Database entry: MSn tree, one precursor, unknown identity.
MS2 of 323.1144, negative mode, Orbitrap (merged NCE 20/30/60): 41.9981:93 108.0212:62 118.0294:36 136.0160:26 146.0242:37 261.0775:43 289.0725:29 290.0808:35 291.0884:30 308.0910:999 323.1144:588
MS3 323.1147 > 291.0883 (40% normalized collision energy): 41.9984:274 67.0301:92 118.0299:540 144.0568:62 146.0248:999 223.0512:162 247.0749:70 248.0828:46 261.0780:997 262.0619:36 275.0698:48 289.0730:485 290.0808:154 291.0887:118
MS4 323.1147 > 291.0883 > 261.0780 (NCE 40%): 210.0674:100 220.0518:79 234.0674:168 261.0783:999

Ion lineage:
C17H15N4O3- -(CH4O)-> C16H11N4O2- -(CH2O)-> C15H9N4O-
adduct: [M-H]-
formula: C17H16N4O3
smiles: COc1ccc(O)c(C(=O)NCc2ccc(-n3ccnc3)nc2)c1
